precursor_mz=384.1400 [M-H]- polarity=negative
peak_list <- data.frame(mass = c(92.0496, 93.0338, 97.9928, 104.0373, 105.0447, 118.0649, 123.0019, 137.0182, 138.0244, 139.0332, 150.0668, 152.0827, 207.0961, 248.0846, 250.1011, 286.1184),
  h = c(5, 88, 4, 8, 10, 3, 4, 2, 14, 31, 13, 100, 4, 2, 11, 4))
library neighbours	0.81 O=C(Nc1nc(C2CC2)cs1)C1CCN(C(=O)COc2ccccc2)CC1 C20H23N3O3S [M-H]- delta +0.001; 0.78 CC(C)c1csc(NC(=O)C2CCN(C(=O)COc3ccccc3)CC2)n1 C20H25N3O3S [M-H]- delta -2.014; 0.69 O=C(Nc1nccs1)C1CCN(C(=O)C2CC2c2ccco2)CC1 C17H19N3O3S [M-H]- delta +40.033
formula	C20H23N3O3S
precursor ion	C20H22N3O3S-
fragments	250.1011 C12H16N3OS-; 207.0961 C11H15N2S-; 139.0332 C6H7N2S-; 123.0019 C5H3N2S-; 118.0649 C8H8N-; 105.0447 C6H5N2-; 93.0338 C6H5O-; 92.0496 C6H6N-
smiles	N(C(=O)C1CCCN(C(=O)COc2ccccc2)C1)c1nc(C2CC2)cs1
name	N-(4-cyclopropyl-1,3-thiazol-2-yl)-1-(2-phenoxyacetyl)piperidine-3-carboxamide
instrument	Bruker timsTOF Pro 2
collision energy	60 eV
ccs	203.5
